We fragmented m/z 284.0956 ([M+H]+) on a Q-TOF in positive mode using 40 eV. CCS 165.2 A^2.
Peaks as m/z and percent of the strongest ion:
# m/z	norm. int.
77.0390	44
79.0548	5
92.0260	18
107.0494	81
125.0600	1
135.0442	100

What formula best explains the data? C13H17NO4S
Which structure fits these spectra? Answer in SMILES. C(=O)(NC1CCS(=O)(=O)C1C)c1cccc(OC)c1
